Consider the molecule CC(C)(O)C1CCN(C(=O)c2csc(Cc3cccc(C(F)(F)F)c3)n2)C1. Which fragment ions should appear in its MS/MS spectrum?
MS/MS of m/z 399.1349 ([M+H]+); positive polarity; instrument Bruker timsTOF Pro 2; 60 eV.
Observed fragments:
Major [>30%]: 202.007, 270.021
Moderate [5-30%]: 159.042, 215.015, 242.025, 288.032
Minor [<5%]: 173.031, 191.015
